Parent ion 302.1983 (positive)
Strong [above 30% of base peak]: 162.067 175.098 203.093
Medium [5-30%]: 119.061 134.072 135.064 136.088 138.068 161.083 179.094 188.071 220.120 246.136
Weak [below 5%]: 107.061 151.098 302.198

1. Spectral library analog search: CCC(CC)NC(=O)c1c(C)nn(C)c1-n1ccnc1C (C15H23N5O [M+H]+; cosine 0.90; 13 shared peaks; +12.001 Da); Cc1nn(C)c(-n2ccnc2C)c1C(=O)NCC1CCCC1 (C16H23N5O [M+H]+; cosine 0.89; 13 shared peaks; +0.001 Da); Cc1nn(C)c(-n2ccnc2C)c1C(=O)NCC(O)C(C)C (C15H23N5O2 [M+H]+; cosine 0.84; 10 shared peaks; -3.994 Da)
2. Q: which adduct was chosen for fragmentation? [M+H]+
3. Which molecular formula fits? C16H23N5O
4. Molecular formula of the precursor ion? C16H24N5O+
5. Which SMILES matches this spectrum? C=CCC(CC)NC(=O)c1c(C)nn(C)c1-n1ccnc1C
6. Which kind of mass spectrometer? Bruker timsTOF Pro 2
7. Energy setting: 40 eV
8. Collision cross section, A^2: 175.2
